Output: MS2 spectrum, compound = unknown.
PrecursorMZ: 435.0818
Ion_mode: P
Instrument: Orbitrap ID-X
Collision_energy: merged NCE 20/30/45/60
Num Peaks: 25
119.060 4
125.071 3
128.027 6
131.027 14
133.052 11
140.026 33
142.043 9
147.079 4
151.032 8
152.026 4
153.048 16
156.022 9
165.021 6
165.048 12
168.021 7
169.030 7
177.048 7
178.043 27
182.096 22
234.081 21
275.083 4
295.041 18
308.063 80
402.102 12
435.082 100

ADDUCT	[M+H]+
PRECURSOR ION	C18H20ClN6OS2+
FRAGMENTS	308.063 C12H14N5OS2+; 295.041 C12H12ClN4OS+; 234.081 C10H12N5S+; 156.022 C5H6N3OS+; 153.048 C7H9N2S+; 151.032 C7H7N2S+; 142.043 C5H8N3S+; 140.026 C7H7ClN+
FORMULA	C18H19ClN6OS2
GROUPS	amide, thioether, benzene ring, pyrimidine, aryl chloride
SMILES	Cc1cc(C)nc(SCc2nnc(SCC(=O)Nc3cccc(Cl)c3)n2C)n1
